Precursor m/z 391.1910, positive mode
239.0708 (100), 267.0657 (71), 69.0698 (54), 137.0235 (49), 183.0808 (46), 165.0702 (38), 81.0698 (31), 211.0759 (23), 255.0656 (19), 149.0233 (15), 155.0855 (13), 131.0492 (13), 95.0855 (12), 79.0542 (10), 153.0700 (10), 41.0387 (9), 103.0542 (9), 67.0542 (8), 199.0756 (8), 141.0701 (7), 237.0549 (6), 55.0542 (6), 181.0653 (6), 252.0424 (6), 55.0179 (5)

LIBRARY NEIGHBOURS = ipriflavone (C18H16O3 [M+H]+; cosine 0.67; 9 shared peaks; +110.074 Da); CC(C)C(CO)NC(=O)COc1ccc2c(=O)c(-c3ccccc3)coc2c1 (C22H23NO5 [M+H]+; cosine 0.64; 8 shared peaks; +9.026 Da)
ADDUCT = [M+H]+
FORMULA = C25H26O4
FRAGMENTS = 267.0657 C16H11O4+, 239.0708 C15H11O3+, 69.0698 C5H9+
NP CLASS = Shikimates and Phenylpropanoids; Isoflavonoids
NAME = Corylifol A
SMILES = CC(C)=CCCC(C)=CCc1cc(-c2coc3cc(O)ccc3c2=O)ccc1O
MAIN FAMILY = Fabaceae
INSTRUMENT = Orbitrap ID-X
COLLISION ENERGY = 60% (normalized)
